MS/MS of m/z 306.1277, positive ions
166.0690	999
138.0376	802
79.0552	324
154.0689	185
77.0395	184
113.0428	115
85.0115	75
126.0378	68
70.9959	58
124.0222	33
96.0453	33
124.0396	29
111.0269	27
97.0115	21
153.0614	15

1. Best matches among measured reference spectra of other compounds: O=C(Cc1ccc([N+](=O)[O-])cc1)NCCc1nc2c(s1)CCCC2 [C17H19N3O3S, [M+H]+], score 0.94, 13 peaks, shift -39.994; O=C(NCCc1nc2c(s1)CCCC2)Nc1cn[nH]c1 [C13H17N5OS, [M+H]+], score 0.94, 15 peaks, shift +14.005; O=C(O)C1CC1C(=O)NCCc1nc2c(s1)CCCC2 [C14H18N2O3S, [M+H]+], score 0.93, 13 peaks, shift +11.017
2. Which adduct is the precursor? [M+H]+
3. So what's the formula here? C15H19N3O2S
4. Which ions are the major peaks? 166.0690 C9H12NS+; 154.0689 C8H12NS+; 138.0376 C7H8NS+; 126.0378 C6H8NS+; 124.0222 C6H6NS+; 96.0453 C5H6NO+
5. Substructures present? amide; thiazole
6. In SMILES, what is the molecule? c12nc(CCNC(=O)Cc3cc(C)on3)sc1CCCC2
7. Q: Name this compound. 2-(5-methyl-1,2-oxazol-3-yl)-N-[2-(4,5,6,7-tetrahydro-1,3-benzothiazol-2-yl)ethyl]acetamide
8. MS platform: Bruker timsTOF Pro 2
9. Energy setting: 60 eV
10. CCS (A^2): 171.5
